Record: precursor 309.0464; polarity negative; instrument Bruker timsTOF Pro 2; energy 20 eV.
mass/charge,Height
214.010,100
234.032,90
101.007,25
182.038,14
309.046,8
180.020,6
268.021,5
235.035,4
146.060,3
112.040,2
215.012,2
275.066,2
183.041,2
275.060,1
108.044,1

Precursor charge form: [M-H]-
Exact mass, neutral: 310.0543
Neutral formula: C14H15ClN2O2S
Proposed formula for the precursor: C14H14ClN2O2S-
For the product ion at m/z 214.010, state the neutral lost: C5H5NO
What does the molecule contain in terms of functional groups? amide; thioether; benzene ring; aryl chloride
Predicted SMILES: Cc1nocc1CSCC(=O)NCc1cccc(Cl)c1
